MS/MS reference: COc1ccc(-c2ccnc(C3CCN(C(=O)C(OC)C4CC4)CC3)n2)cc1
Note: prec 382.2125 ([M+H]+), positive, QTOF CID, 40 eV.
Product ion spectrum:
small peaks (below 5%)	213.1024 / 227.1176
mid-size peaks (5-30%)	268.1450 / 350.1872 / 238.1111 / 270.1603 / 322.1916 / 239.1170 / 225.1025 / 251.1181 / 224.0958
big peaks (above 30% of base peak)	253.1345 / 296.1402
Ion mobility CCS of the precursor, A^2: 194.6
